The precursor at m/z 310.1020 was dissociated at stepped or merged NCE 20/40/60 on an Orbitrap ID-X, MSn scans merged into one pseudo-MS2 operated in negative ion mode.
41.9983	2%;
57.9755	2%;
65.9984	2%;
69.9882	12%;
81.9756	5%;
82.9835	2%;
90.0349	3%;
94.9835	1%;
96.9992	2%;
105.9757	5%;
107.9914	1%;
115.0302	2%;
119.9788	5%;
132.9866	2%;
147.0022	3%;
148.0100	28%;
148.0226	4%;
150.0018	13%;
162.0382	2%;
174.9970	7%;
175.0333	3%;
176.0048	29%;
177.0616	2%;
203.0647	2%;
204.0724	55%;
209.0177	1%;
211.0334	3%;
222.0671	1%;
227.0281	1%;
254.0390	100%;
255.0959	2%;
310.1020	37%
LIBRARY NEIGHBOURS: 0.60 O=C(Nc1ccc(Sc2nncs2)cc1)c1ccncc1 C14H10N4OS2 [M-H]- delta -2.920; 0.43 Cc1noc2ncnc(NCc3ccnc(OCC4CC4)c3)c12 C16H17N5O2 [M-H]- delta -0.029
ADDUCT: [M-H]-
FORMULA: C17H17N3OS
SMILES: CCC1CCc2c(sc(NC(=O)c3ccncc3)c2C#N)C1
